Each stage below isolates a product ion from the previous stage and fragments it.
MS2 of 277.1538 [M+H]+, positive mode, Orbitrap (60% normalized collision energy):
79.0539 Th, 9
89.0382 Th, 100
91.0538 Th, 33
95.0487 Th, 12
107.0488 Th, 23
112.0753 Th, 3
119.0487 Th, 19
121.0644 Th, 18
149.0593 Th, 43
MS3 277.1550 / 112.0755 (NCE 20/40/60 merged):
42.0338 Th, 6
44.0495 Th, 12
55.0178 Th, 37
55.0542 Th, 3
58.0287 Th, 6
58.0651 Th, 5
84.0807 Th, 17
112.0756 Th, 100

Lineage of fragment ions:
C15H21N2O3+, minus C9H11NO2 gives C6H10NO+
Q: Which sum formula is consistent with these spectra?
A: C15H20N2O3
Q: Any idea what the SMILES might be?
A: CN1CCCC(NC(=O)c2cccc(COC)c2)C1=O
